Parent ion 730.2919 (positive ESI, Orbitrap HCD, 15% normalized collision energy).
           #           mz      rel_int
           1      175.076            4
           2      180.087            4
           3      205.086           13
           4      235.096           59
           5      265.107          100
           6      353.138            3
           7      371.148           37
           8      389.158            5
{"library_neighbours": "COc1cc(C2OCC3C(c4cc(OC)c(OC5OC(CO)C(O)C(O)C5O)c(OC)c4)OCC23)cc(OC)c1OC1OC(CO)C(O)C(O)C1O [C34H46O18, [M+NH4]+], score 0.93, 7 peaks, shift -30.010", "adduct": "[M+NH4]+", "formula": "C33H44O17", "smiles": "COc1cc(C2OCC3C(c4cc(OC)c(OC5OC(CO)C(O)C(O)C5O)c(OC)c4)OCC23)ccc1OC1OC(CO)C(O)C(O)C1O", "name": "(+)-Medioresinol Di-O-", "main_genus": "Eleutherococcus"}
